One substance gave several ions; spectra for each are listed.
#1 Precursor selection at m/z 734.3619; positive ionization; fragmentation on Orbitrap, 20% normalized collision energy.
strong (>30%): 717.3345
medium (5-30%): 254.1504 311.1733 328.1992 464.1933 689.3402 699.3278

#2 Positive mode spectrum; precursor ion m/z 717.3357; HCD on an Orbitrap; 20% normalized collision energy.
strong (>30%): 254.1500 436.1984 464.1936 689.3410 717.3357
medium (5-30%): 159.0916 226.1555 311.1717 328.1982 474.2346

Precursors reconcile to 716.3281 from 734.3619 as [M+NH4]+; 716.3284 from 717.3357 as [M+H]+.
Neutral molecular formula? C36H44N8O8
For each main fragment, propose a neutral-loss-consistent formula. from the [M+H]+ precursor, 689.3410 C35H45N8O7+; 159.0916 C10H11N2+
Any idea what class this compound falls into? Carboxylic acids and derivatives / Amino acids, peptides, and analogues
Give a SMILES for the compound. CC(C)C1NC(=O)CNC(=O)C2CCCN2C(=O)C(Cc2c[nH]c3ccccc23)NC(=O)CNC(=O)C(Cc2ccc(O)cc2)NC(=O)CNC1=O
Name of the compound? Cyclo(glycyltryptophylprolylglycylvalylglycyltyrosyl)
